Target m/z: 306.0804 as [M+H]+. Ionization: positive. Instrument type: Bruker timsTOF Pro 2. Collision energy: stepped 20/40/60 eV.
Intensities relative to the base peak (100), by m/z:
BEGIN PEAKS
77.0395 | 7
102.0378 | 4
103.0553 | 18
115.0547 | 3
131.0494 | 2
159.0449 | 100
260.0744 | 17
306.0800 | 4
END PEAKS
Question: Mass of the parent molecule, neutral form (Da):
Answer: 305.0722
Question: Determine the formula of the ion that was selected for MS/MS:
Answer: C15H16NO4S+
Question: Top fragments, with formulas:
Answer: 260.0744 C14H14NO2S+, 159.0449 C10H7O2+, 103.0553 C8H7+
Question: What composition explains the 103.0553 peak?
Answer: C8H7+
Question: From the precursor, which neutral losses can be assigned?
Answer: CH2O2 (formic acid (or H2O + CO)) to 260.0744
Question: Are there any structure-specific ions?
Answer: 77.0395 = phenyl
Question: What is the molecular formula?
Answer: C15H15NO4S
Question: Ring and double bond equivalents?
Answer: 9
Question: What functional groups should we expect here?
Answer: carboxylic acid; amide; thioether; benzene ring; furan
Question: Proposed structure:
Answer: Cc1c(C(=O)NC2(C(=O)O)CCSC2)oc2ccccc12
